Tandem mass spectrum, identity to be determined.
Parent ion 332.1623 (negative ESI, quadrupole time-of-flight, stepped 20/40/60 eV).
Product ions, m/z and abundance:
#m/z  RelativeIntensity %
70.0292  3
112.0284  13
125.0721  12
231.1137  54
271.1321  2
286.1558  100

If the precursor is [M+HCOO]-, then M = 332.1623 - 44.9982 = 287.1641 Da.
Accurate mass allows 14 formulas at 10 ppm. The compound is C16H21N3O2 (+2.5 ppm, 8 rings plus double bonds).
Fragments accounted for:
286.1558 C16H20N3O2-, loss of formic acid from the adduct (CH2O2)
125.0721 C6H9N2O-, loss of C11H13NO3
Record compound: 3-(3-ethyl-5-methyl-1,2-oxazol-4-yl)-1-(2-phenylpropan-2-yl)urea [C16H21N3O2] CCc1noc(C)c1NC(=O)NC(C)(C)c1ccccc1
